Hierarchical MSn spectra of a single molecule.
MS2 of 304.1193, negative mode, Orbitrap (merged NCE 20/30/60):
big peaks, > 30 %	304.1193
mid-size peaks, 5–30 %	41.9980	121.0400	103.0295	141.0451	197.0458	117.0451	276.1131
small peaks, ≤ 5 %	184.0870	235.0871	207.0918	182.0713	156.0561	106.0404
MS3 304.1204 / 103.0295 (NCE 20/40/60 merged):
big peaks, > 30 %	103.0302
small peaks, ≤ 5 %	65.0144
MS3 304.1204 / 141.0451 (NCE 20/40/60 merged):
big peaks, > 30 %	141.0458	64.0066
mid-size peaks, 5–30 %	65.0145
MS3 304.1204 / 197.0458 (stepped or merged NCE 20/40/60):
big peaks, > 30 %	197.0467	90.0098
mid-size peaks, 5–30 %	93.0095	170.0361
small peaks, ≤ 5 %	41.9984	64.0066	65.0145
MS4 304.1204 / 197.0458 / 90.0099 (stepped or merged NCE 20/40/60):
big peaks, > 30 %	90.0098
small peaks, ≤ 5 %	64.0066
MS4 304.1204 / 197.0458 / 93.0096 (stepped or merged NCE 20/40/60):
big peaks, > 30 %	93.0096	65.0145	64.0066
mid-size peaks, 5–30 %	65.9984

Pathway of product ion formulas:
C17H14N5O-, minus C11H11N3O gives C6H3N2-
C17H14N5O-, minus C8H9N3O gives C9H5N2-
C17H14N5O-, minus C7H9N gives C10H5N4O-
ADDUCT: [M-H]-
FORMULA: C17H15N5O
SMILES: Cc1cn(-c2ccccc2)nc1C=NNC(=O)c1ccncc1
